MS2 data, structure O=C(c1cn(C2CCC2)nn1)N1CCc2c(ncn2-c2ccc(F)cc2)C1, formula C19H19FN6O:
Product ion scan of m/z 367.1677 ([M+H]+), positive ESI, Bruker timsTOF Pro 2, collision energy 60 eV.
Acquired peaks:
# large, >30%
162.072	174.072 [C11H9FN+]	189.083 [C11H10FN2+]	201.081 [C12H10FN2+]
# medium, 5-30%
95.030 [C6H4F+]	122.041	127.054	146.053	147.061	148.056	150.067 [C7H8N3O+]	154.066 [C11H8N+]	184.057 [C12H7FN+]	185.065 [C12H8FN+]	200.076 [C12H9FN2+]	216.094 [C12H11FN3+]
